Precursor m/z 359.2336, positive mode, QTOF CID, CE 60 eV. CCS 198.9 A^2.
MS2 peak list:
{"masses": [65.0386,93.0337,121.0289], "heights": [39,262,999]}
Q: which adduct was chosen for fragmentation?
[M+H]+
Formula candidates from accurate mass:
C14H30N8OS (0.0 ppm), C21H30N2O3 (+1.9 ppm), C17H34F3O2P (+4.1 ppm), C16H28F2N6O (-8.2 ppm); 29 CHNOPSFCl formulas within 10 ppm
Suggest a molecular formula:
C21H30N2O3
Assigned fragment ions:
121.0289 C7H5O2+, 93.0337 C6H5O+, 65.0386 C5H5+
Molecular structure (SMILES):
C1CC(N2CCN(C(=O)c3ccc(OCC4CC4)cc3)C(C)C2)CCO1
